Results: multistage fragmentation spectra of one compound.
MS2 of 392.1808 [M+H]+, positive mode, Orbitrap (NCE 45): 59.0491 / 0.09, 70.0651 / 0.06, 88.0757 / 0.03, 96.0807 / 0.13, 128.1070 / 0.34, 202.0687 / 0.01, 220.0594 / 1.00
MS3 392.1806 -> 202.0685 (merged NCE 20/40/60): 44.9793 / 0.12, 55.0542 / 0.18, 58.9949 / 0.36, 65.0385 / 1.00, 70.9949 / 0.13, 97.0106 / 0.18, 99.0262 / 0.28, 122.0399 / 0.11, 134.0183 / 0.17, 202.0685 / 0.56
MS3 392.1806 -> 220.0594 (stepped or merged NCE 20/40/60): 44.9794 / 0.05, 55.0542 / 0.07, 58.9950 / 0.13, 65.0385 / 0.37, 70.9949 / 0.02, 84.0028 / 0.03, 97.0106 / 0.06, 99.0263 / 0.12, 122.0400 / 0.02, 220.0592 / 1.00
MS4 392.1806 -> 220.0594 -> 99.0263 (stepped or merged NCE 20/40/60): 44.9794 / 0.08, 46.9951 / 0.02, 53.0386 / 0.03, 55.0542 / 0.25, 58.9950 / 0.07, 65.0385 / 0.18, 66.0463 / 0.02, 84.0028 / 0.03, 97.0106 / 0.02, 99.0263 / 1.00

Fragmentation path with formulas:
C20H27FN3O2S+ -(C8H15FN2O2)-> C12H12NS+
C20H27FN3O2S+ -(C8H16N2O2)-> C12H11FNS+
Q: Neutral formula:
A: C20H26FN3O2S
Q: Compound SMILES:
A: COCCN1CCC(NC(=O)C(C)(C)c2csc(-c3ccccc3F)n2)C1
